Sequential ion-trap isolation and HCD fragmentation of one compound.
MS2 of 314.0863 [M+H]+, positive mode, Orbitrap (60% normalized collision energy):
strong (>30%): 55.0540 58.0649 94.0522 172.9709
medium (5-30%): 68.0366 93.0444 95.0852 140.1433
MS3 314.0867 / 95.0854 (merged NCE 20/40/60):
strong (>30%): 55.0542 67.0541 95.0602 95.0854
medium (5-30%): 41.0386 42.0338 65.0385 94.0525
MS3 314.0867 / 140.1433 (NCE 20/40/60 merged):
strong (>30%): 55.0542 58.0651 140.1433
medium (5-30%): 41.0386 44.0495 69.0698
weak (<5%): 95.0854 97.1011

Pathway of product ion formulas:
C13H21BrN3O+, minus C6H10BrN3O gives C7H11+
C13H21BrN3O+, minus C4H3BrN2O gives C9H18N+
FORMULA: C13H20BrN3O
SMILES: CC(C(=O)NCCC1CCCC1)n1cc(Br)cn1
